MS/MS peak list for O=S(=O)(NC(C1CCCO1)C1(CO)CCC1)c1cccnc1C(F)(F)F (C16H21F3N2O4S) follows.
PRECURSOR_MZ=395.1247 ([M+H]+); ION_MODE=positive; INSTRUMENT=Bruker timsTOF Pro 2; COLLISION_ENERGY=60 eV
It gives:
79.0547=12 C6H7+
81.0705=11 C6H9+
82.0431=5 C5H6O+
94.0280=8
96.0248=25
96.0819=7 C6H10N+
103.0297=100
105.0710=8
115.0542=8
123.0362=16
166.9911=6
186.9974=18 C6H4FN2O2S+
Collision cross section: 266.4
